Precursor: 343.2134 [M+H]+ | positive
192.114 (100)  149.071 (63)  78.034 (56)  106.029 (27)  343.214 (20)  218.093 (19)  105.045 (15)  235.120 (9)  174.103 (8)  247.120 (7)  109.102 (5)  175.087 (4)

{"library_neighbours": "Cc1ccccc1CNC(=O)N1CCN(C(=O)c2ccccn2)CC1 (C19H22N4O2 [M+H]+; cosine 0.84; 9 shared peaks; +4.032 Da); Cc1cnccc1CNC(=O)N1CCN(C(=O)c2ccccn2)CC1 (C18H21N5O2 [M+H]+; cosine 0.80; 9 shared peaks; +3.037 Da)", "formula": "C19H26N4O2", "fragments": "218.093 C11H12N3O2+, 192.114 C10H14N3O+, 149.071 C8H9N2O+, 106.029 C6H4NO+, 78.034 C5H4N+", "smiles": "O=C(NCCC1=CCCCC1)N1CCN(C(=O)c2ccccn2)CC1", "name": "N-[2-(cyclohex-1-en-1-yl)ethyl]-4-(pyridine-2-carbonyl)piperazine-1-carboxamide", "instrument": "Bruker timsTOF Pro 2", "collision_energy": "20/40/60 eV combined", "ccs": "182.5"}
